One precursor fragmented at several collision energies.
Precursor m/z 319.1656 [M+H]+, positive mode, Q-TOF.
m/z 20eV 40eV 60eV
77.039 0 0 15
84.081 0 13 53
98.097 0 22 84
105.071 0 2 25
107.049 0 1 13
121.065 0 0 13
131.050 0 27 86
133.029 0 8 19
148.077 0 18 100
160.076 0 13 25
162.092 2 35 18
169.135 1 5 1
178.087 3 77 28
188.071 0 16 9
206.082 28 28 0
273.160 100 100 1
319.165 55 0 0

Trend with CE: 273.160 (C16H21N2O2+) dominant early, 148.077 (C9H10NO+) dominant late.
1. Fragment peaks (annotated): 273.160 C16H21N2O2+; 206.082 C11H12NO3+; 188.071 C11H10NO2+; 178.087 C10H12NO2+; 162.092 C10H12NO+; 160.076 C10H10NO+; 148.077 C9H10NO+; 133.029 C8H5O2+
2. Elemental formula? C17H22N2O4
3. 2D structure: O=C(O)C1c2ccccc2OCCN1CC(=O)N1CCCCC1
